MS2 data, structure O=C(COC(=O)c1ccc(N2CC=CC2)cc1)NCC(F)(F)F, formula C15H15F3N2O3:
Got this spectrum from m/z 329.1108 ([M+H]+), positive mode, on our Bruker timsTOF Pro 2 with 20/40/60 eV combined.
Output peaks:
75.0231 17
103.0184 35
143.0731 12
144.0812 17
148.0398 12
172.0761 64
287.0635 15
329.1112 100
Collision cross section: 183.4
